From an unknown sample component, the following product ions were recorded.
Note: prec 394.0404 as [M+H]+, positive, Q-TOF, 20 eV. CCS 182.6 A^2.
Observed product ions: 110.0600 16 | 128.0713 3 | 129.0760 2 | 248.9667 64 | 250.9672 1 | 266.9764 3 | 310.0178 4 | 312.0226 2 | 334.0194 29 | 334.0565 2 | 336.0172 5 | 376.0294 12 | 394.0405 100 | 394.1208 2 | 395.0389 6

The [M+H]+ assignment implies a neutral mass of 394.0404 - 1.0073 = 393.0331 Da.
Allowing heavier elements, C16H16BrN3O4 fits at +1.8 ppm (RDBE 10).
The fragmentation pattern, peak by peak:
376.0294 C16H15BrN3O3+, loss of water (H2O)
334.0194 C14H13BrN3O2+, loss of acetic acid (C2H4O2)
310.0178 C12H13BrN3O2+, loss of C4H4O2
248.9667 C10H6BrN2O+, loss of C6H11NO3
128.0713 C6H10NO2+, loss of C10H7BrN2O2
110.0600 C6H8NO+, loss of C10H9BrN2O3
Fragment-to-structure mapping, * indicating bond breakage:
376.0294 *C(=O)CC1CN(C(=O)c2ccn(-c3cccc(Br)c3)n2)CCO1
334.0194 *C1CN(C(=O)c2ccn(-c3cccc(Br)c3)n2)CCO1
310.0178 *OCCN(*)C(=O)c1ccn(-c2cccc(Br)c2)n1
248.9667 *C(=O)c1ccn(-c2cccc(Br)c2)n1
The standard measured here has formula C16H16BrN3O4 and structure O=C(O)CC1CN(C(=O)c2ccn(-c3cccc(Br)c3)n2)CCO1.
